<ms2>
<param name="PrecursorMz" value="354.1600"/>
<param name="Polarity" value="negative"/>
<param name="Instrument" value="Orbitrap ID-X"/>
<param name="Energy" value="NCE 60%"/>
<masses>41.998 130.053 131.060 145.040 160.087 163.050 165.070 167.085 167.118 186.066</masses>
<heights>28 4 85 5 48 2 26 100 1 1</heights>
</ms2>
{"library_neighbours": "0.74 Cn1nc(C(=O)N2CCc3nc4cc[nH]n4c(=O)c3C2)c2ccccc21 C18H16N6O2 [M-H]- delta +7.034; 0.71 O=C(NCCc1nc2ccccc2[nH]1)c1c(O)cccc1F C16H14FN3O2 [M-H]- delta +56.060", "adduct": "[M-H]-", "neutral_mass": "355.1685", "formula": "C23H21N3O", "precursor_ion": "C23H20N3O-", "fragments": "167.085 C13H11-; 160.087 C9H10N3-; 131.060 C8H7N2-", "groups": "amide; benzene ring; imidazole", "smiles": "C(C(=O)NCCc1nc2ccccc2[nH]1)(c1ccccc1)c1ccccc1"}
